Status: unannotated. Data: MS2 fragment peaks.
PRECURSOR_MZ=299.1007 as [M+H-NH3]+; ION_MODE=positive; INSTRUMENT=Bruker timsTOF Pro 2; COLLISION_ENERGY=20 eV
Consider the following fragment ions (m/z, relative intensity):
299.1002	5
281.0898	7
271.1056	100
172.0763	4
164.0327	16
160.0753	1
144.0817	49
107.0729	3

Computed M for [M+H-NH3]+: 299.1007 + 16.0193 = 315.1200
Formula: C14H16F3N3O2, +1.6 ppm, RDBE 7 (one of 43 candidates at 10 ppm).
So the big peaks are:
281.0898 C14H12F3N2O+, loss of water (H2O)
271.1056 C13H14F3N2O+, loss of carbon monoxide (CO)
164.0327 C6H5F3NO+, loss of C8H9NO
Fragment-to-structure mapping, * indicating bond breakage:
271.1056 *c1c(C)cccc1NC1CCN(CC(F)(F)F)C1=O
164.0327 *C1CCN(CC(F)(F)F)C1=O
The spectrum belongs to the C14H16F3N3O2 compound Cc1cccc(NC2CCN(CC(F)(F)F)C2=O)c1C(N)=O.
